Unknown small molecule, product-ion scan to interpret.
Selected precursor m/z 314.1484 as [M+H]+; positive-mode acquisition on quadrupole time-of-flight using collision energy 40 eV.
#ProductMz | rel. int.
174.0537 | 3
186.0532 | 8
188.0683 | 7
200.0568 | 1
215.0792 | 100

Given [M+H]+, one obtains M = 314.1484 - 1.0073 = 313.1411 Da.
Taking C15H18F3N3O from the 34 candidates at 10 ppm (+3.0 ppm error, RDBE 7).
Fragment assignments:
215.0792 C10H10F3N2+, loss of C5H9NO
188.0683 C9H9F3N+, loss of C6H10N2O
186.0532 C9H7F3N+, loss of C6H12N2O
Name: N-(cyclopropylmethyl)-2-[3-(trifluoromethyl)-5,6,7,8-tetrahydro-1,6-naphthyridin-6-yl]acetamide; Formula: C15H18F3N3O; SMILES: O=C(CN1CCc2ncc(C(F)(F)F)cc2C1)NCC1CC1
